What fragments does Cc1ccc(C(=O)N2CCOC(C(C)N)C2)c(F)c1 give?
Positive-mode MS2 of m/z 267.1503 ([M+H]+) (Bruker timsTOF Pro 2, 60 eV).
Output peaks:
n	M/Z	height	label
1	83.030	40
2	89.039	5	C7H5+
3	109.046	100	C7H6F+
4	137.041	61	C8H6FO+
Collision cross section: 158.8
